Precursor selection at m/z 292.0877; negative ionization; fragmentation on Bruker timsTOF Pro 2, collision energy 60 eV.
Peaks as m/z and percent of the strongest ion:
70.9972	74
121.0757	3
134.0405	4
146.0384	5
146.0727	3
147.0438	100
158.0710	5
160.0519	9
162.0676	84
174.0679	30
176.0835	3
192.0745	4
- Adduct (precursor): [M-H]-
- Empirical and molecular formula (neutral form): C12H15N5O2S
- Identify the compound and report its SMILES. Cc1nnsc1C(=O)Nc1cc(C2CCOCC2)[nH]n1
